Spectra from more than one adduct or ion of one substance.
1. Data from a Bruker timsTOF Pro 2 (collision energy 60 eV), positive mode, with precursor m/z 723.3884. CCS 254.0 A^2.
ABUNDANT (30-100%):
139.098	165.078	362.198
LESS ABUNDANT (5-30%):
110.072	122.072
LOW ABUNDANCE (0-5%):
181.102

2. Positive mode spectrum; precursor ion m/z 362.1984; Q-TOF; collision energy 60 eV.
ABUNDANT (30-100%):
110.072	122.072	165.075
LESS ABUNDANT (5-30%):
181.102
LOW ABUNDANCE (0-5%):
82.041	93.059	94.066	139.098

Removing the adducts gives 361.1906 from 723.3884 as [2M+H]+; 361.1911 from 362.1984 as [M+H]+.
FORMULA: C21H23N5O
FRAGMENTS: from the [2M+H]+ precursor, 362.198 C21H24N5O+; 165.078 C7H9N4O+; 139.098 C6H11N4+; 122.072 C6H8N3+; 110.072 C5H8N3+
SMILES: Cc1cccc(-c2cccc(CNC(=O)NCc3nnc4n3CCC4)c2)c1
